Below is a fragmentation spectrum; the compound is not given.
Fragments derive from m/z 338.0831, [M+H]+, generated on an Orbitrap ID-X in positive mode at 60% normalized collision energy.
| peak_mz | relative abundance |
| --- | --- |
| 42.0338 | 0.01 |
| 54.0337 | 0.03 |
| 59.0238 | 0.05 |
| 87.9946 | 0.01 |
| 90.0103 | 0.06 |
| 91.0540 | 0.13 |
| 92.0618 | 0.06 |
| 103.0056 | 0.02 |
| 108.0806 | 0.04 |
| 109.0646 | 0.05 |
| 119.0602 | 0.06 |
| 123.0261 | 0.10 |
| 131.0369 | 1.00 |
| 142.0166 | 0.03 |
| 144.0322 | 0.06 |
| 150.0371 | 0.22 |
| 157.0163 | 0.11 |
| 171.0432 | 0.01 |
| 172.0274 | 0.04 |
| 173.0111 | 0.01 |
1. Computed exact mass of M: 337.0764
2. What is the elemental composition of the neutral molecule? C14H16ClN5OS
3. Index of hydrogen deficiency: 9
4. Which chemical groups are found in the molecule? amide; aniline nitrogen; benzene ring; pyrazole; aryl chloride
5. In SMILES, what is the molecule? c1cc(C)ccc1NC(=S)NNC(=O)c1c(Cl)c(C)nn1C
